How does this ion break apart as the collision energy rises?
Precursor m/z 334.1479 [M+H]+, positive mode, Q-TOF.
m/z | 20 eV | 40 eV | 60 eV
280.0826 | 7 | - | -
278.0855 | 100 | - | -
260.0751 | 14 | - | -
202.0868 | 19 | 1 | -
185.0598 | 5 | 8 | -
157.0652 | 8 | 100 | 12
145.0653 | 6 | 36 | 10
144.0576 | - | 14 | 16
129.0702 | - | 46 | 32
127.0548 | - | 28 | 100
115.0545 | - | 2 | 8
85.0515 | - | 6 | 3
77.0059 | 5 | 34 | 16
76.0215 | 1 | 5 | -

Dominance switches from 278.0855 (C14H16NO3S+) to 127.0548 (C10H7+) across the collision energy range.
1. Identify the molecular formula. C18H23NO3S
2. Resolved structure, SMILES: CC(C)(C)S(=O)CCNC(=O)COc1ccc2ccccc2c1
3. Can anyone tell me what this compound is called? N-[2-(2-methylpropane-2-sulfinyl)ethyl]-2-(naphthalen-2-yloxy)acetamide
